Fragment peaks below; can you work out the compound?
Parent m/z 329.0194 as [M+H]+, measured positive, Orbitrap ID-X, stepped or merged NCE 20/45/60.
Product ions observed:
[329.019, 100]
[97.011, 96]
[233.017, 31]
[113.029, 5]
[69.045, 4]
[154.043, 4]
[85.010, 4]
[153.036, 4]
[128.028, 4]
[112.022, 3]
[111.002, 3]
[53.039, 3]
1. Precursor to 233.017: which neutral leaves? C5H4S
2. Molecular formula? C11H12N4O2S3
3. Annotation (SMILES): Cc1nn2c(S(=O)(=O)NCc3cccs3)c(C)nc2s1
4. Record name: 2,6-DIMETHYL-N-[(THIOPHEN-2-YL)METHYL]IMIDAZO[2,1-B][1,3,4]THIADIAZOLE-5-SULFONAMIDE
